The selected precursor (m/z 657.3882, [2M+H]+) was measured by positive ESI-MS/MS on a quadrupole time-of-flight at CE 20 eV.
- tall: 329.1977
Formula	C18H24N4O2
